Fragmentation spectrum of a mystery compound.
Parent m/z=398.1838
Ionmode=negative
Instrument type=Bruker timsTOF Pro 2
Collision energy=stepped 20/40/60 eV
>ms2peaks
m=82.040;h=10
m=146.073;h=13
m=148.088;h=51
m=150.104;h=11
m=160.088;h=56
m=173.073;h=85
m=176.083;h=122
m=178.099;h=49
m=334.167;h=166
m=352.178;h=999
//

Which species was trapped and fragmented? [M+HCOO]-. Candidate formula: C19H23N5O2. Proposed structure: Cc1nnc(C2CC(O)C(CNC(=O)c3ccc4ccn(C)c4c3)C2)[nH]1.
